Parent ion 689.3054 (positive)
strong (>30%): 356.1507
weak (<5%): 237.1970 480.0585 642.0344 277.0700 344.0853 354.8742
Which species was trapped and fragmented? [2M+Na]+
Anyone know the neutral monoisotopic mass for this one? 333.1576
Formula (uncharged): C18H23NO5
Elemental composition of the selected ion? C36H46N2NaO10+
Instrument: Bruker timsTOF Pro 2
Energy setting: 60 eV
Collision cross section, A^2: 258.2
